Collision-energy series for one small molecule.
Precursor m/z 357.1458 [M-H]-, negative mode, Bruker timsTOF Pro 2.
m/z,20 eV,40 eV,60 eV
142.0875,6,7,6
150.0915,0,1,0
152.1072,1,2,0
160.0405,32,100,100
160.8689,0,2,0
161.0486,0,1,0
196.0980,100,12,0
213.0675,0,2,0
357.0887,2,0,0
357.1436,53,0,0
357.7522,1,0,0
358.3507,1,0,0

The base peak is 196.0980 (C10H14NO3-) when the collision energy is low and 160.0405 (C9H6NO2-) when it is high.
{"fragments": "196.0980 C10H14NO3-, 160.0405 C9H6NO2-", "formula": "C19H22N2O5", "smiles": "Cc1ccc2c(c1)C(=O)N(CCC(=O)NC1(C(=O)O)CCCCC1)C2=O", "name": "1-[3-(5-methyl-1,3-dioxo-2,3-dihydro-1H-isoindol-2-yl)propanamido]cyclohexane-1-carboxylic acid"}
